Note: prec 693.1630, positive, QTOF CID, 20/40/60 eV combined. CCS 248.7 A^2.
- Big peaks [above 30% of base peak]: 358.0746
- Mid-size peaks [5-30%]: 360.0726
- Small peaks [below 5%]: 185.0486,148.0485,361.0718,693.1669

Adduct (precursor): [2M+Na]+. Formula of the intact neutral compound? C14H14FN5O2S. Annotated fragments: 185.0486 C9H7FN2Na+. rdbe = 10. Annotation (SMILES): Fc1cccc(-n2ccnc2S(=O)(=O)Cc2n[nH]c(CC)n2)c1.
